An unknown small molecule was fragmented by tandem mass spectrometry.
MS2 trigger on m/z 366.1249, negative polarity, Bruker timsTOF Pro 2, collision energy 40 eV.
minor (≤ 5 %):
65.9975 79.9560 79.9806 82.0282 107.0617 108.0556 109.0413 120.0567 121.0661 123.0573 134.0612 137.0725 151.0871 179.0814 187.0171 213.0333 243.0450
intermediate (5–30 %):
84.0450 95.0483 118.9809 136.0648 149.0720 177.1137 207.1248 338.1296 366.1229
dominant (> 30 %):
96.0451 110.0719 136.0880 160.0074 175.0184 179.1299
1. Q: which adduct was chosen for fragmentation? [M-H]-
2. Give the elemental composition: C15H21N5O4S
3. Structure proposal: Cc1cc(N2CCCC(NS(=O)(=O)c3c(C)noc3C)C2=O)n(C)n1
